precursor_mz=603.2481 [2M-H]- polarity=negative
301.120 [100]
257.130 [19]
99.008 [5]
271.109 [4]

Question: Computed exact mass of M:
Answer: 302.1267
Question: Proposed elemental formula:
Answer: C16H18N2O4
Question: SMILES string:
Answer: O=C(O)C1CC(=O)N(c2cccc(N3CCCCC3=O)c2)C1
Question: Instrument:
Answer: Bruker timsTOF Pro 2
Question: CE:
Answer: 40 eV
Question: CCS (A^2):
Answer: 232.4
